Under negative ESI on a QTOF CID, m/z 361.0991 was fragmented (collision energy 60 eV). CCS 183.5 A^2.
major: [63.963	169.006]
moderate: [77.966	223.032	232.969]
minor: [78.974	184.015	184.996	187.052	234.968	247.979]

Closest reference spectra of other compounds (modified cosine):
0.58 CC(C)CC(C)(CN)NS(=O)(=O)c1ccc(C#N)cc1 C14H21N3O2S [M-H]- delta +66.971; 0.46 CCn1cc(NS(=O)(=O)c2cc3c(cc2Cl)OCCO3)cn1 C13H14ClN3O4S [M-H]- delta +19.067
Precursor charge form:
[M-H]-
What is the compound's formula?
C15H23ClN2O4S
Fragment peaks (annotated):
232.969 C8H6ClO4S-; 169.006 C8H6ClO2-; 78.974 HNO2S-; 77.966 NO2S-; 63.963 O2S-
Resolved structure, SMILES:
COC(=O)c1cc(Cl)cc(S(=O)(=O)NC(C)(CN)CC(C)C)c1
